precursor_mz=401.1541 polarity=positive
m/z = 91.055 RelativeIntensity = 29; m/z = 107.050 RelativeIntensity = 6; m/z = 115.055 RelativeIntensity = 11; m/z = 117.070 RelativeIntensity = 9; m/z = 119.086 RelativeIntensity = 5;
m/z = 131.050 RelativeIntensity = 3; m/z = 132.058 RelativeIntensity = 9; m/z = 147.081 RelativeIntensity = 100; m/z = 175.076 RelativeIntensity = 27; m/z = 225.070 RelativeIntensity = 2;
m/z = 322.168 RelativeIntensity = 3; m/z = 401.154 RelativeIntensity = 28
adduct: [M+H]+
candidate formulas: C21H30ClFS2 (+1.7 ppm), C21H24N2O4S (+2.9 ppm), C17H17F5N6 (+8.3 ppm), C10H25F4N6O2PS (+8.7 ppm); 148 CHNOPSFCl formulas within 10 ppm
formula: C21H24N2O4S
fragments: 175.076 C11H11O2+, 147.081 C10H11O+, 91.055 C7H7+
rdbe: 11
smiles: COc1cccc(C2(C(=O)N3CCN(S(C)(=O)=O)c4ccccc4C3)CC2)c1
instrument: Bruker timsTOF Pro 2
collision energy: 20/40/60 eV combined
ccs: 188.5
